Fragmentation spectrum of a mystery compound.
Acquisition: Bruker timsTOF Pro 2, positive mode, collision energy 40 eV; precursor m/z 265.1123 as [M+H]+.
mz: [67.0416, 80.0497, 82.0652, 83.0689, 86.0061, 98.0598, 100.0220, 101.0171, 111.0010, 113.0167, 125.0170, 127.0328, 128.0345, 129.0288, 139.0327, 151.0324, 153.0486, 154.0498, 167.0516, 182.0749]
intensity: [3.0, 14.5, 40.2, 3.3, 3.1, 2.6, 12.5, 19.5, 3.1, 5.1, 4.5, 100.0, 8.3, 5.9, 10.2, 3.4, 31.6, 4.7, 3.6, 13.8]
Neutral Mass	264.1045
Fragments	182.0749 C8H12N3S+, 153.0486 C7H9N2S+, 139.0327 C6H7N2S+, 127.0328 C5H7N2S+, 113.0167 C4H5N2S+, 101.0171 C3H5N2S+, 82.0652 C5H8N+, 80.0497 C5H6N+
Formula	C12H16N4OS
Rdbe	7
Smiles	Cc1cc(CN2CCN(c3nccs3)CC2)no1
